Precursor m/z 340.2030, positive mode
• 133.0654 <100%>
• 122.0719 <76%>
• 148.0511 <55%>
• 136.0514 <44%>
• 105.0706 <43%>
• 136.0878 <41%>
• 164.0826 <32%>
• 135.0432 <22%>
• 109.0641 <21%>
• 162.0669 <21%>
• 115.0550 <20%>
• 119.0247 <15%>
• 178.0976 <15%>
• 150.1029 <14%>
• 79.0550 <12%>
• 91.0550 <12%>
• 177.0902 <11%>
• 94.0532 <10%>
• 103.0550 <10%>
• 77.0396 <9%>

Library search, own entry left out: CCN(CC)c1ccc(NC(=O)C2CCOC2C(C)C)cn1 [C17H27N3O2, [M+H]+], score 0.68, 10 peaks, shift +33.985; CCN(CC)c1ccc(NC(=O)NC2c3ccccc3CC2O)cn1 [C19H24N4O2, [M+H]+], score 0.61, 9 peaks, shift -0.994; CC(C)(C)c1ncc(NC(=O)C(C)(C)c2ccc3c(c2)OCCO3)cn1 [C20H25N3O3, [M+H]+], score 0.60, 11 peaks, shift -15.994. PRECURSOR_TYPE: [M+H]+. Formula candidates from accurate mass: C14H31Cl2N5 (+0.2 ppm), C20H25N3O2 (+3.1 ppm), C13H22FN9O (+7.6 ppm); 27 CHNOPSFCl formulas within 10 ppm. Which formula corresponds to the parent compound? C20H25N3O2. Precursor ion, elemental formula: C20H26N3O2+. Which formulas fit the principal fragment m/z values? 136.0878 C7H10N3+; 133.0654 C9H9O+; 105.0706 C8H9+. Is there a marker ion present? 91.0550 = benzyl/tropylium. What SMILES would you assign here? C1Cc2ccccc2C(CC(=O)Nc2ccc(N(CC)CC)nc2)O1. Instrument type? Bruker timsTOF Pro 2. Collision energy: 60 eV. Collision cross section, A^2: 188.3.
